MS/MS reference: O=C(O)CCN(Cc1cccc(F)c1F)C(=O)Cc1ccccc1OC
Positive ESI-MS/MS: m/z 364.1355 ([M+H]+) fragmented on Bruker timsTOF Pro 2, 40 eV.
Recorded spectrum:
91.054	52 C7H7+
93.070	11 C7H9+
121.065	100 C8H9O+
127.036	59 C7H5F2+
156.062	35 C8H8F2N+
198.072	3 C10H10F2NO+
216.083	7 C10H12F2NO2+
Ion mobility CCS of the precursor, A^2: 178.9
